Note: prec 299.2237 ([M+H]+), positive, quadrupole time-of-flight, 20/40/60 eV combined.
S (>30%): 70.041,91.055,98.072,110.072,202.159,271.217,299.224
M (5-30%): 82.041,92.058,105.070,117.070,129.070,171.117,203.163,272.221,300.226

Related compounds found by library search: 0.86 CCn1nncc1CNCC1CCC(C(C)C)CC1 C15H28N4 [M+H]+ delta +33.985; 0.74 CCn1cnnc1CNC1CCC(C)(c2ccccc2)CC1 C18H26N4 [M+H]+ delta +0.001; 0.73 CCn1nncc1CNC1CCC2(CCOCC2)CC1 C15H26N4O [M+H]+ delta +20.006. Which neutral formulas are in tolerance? C15H27FN4O (-1.6 ppm), C18H26N4 (+2.3 ppm), C15H30N4S (-9.0 ppm); 7 CHNOPSFCl formulas within 10 ppm. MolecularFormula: C18H26N4. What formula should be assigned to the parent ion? C18H27N4+. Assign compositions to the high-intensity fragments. 202.159 C14H20N+, 98.072 C4H8N3+, 91.055 C7H7+. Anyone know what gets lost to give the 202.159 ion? C4H7N3. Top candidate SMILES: CCn1nncc1CNCC1CCC(c2ccccc2)CC1. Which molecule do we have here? [(1-ethyl-1H-1,2,3-triazol-5-yl)methyl][(4-phenylcyclohexyl)methyl]amine.
